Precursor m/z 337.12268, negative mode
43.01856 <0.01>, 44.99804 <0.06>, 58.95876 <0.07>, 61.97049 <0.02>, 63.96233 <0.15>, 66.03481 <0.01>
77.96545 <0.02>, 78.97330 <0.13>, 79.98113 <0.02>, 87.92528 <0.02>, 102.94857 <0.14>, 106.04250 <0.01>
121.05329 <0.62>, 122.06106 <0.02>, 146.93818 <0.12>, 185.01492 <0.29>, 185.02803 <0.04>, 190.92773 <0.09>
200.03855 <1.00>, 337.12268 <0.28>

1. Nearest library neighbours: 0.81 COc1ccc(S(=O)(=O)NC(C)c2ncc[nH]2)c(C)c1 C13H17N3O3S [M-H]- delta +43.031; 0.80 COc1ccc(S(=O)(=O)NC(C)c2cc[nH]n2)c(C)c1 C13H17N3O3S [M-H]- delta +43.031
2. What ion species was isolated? [M-H]-
3. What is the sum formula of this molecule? C16H22N2O4S
4. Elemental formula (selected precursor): C16H21N2O4S-
5. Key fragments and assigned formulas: 200.03855 C8H10NO3S-; 185.02803 C8H9O3S-; 185.01492 C7H7NO3S-; 121.05329 C7H7NO-; 78.97330 HNO2S-; 63.96233 O2S-
6. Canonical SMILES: COc1ccc(S(=O)(=O)NCCC(O)c2cccn2C)c(C)c1
7. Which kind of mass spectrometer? Orbitrap ID-X, MSn scans merged into one pseudo-MS2
8. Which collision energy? NCE 20/40/45/60 merged
